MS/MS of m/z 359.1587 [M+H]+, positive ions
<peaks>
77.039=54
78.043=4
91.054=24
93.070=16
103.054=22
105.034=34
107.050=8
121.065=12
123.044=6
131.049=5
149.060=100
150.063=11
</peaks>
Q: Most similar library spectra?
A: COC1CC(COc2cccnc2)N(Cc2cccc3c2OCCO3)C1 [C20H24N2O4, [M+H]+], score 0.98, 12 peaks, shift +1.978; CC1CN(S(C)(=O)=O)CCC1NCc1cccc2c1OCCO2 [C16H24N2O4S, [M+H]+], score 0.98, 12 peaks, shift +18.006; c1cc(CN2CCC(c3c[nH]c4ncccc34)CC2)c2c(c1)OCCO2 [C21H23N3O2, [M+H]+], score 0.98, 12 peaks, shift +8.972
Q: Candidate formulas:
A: C17H21F3N2O3 (+2.8 ppm), C14H26Cl2F2N4 (+3.3 ppm), C16H23FN2O6 (-7.2 ppm); 73 CHNOPSFCl formulas within 10 ppm
Q: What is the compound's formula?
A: C17H21F3N2O3
Q: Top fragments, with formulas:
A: 149.060 C9H9O2+, 105.034 C7H5O+, 103.054 C8H7+, 91.054 C7H7+, 77.039 C6H5+
Q: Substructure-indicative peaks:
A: 91.054 = benzyl/tropylium, 77.039 = phenyl
Q: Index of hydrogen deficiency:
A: 7
Q: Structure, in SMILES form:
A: CC(=O)NC1CCC(C(F)(F)F)N(Cc2cccc3c2OCCO3)C1
Q: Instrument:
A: Bruker timsTOF Pro 2
Q: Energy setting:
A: 60 eV
Q: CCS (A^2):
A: 170.8
